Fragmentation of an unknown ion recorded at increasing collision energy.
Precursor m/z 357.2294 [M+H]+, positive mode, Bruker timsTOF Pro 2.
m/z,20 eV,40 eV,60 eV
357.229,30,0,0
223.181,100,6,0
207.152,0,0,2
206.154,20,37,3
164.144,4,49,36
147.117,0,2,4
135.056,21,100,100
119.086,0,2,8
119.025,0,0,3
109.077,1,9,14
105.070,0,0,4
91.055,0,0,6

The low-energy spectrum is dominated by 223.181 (C13H23N2O+), the high-energy spectrum by 135.056 (C7H7N2O+).
FRAGMENTS	223.181 C13H23N2O+; 206.154 C13H20NO+; 164.144 C11H18N+; 135.056 C7H7N2O+; 109.077 C6H9N2+
FORMULA	C20H28N4O2
SMILES	CC(=O)NC1(CNC(=O)Nc2ccnc(C)c2)C2CC3CC(C2)CC1C3
